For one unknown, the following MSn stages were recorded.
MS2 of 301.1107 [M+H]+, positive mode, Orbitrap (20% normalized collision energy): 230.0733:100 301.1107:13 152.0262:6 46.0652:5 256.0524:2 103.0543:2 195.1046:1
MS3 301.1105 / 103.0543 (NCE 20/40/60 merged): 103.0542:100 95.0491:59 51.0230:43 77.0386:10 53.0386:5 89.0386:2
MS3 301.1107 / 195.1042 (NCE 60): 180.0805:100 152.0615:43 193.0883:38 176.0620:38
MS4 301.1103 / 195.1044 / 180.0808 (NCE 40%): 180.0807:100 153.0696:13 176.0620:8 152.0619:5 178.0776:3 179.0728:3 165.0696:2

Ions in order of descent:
C17H18ClN2O+, minus C9H11ClN2O gives C8H7+
C17H18ClN2O+, minus C3H5ClNO gives C14H13N+, minus CH3 gives C13H10N+
Determine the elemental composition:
C17H17ClN2O
Which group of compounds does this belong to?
Benzoxazines
Q: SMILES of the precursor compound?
c1cccc(C2(C)OC(=NCC)Nc3ccc(Cl)cc32)c1
Title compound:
6-chloro-N-ethyl-4-methyl-4-phenyl-3,1-benzoxazin-2-amine
